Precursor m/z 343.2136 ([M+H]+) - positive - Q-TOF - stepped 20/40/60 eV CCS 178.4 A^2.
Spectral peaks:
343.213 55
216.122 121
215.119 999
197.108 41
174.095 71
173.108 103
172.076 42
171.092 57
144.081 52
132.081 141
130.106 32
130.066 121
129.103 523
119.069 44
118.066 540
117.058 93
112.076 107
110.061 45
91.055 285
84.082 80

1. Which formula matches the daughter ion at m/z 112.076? C6H10NO+
2. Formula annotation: C19H26N4O2
3. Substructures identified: amide, tertiary amine, aniline nitrogen, benzene ring, piperidine
4. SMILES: Cc1noc(C)c1CNc1ccccc1CN1CCCC(C(N)=O)C1
